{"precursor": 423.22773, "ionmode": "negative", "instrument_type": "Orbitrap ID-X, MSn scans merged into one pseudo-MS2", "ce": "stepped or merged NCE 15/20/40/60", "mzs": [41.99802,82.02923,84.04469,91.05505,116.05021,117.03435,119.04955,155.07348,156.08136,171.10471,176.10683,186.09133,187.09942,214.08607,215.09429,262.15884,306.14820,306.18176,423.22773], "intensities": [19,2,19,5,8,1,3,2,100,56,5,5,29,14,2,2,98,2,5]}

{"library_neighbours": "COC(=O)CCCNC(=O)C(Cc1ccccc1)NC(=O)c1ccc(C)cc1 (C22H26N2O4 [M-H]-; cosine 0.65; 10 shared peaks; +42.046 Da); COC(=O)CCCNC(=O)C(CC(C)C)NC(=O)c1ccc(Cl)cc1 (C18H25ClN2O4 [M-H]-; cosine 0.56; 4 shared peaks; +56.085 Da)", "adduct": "[M-H]-", "formula": "C25H32N2O4", "precursor_ion": "C25H31N2O4-", "smiles": "COC(=O)CCCNC(=O)C(Cc1ccccc1)NC(=O)c1ccc(C(C)(C)C)cc1"}
